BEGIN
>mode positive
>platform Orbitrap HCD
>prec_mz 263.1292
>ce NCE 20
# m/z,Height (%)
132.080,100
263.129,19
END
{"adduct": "[M+H]+", "candidate_formulas": "C16H14N4 (+0.3 ppm), C8H15F5N4 (+0.9 ppm), C12H19FO5 (+1.0 ppm), C8H18N6O2S (+2.8 ppm); 6 CHNOPSFCl formulas within 5 ppm", "formula": "C16H14N4", "rdbe": "12", "smiles": "c1ccc(C#N)nc1N1CCC=C(c2ccncc2)C1"}
